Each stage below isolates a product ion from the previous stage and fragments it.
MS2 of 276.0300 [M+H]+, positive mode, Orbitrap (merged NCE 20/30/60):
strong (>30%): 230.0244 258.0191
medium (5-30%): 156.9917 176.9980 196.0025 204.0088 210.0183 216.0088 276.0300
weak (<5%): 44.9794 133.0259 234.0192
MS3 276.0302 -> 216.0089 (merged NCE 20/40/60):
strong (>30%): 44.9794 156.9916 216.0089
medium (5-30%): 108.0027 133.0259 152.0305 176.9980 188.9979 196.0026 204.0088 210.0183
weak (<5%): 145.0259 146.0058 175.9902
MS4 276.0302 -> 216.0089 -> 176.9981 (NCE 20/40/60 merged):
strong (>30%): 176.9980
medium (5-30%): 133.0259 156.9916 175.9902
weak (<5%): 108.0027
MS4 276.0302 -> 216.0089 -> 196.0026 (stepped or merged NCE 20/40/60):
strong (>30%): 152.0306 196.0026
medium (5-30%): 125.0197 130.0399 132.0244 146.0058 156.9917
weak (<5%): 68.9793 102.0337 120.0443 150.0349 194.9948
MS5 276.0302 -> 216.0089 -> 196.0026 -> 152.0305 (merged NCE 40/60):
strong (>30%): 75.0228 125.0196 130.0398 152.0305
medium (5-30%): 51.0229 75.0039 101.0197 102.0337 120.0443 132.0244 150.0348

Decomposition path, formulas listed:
C11H9F3NO2S+ -(C2H4O2)-> C9H5F3NS+ -(C2HN)-> C7H4F3S+
C11H9F3NO2S+ -(C2H4O2)-> C9H5F3NS+ -(FH)-> C9H4F2NS+ -(CS)-> C8H4F2N+
- Anyone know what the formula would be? C11H8F3NO2S
- Structure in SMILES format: O=C(O)CCc1nc2cc(C(F)(F)F)ccc2s1
